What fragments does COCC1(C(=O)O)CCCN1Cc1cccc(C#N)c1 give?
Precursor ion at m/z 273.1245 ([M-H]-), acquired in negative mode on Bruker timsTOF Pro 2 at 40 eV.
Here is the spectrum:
• moz: 102.0354; ab: 100; id: C7H4N-
• moz: 115.0427; ab: 10; id: C8H5N-
• moz: 116.0503; ab: 16; id: C8H6N-
• moz: 197.1056; ab: 2
CCS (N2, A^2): 167.6
